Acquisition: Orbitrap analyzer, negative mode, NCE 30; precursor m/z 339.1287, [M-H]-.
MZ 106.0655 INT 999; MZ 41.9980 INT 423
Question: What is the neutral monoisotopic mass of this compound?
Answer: 340.1358
Question: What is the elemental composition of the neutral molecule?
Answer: C18H20N4OS
Question: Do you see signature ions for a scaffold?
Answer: 41.9980 = cyanate
Question: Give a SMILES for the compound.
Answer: c1cccc(NC(=O)NCCc2nc(-c3cccs3)cn2C)c1C
